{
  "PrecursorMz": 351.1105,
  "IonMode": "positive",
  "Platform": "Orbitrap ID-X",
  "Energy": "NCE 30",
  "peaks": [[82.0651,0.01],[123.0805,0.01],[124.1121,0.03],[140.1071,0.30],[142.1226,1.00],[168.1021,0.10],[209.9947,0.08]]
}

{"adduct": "[M+H]+", "formula": "C13H17F3N4O2S", "precursor_ion": "C13H18F3N4O2S+", "fragments": "209.9947 C5H3F3N3OS+, 168.1021 C9H14NO2+, 142.1226 C8H16NO+, 140.1071 C8H14NO+, 124.1121 C8H14N+", "smiles": "O=C(Nc1nnc(CC(F)(F)F)s1)N1CCCC1C1CCCO1"}
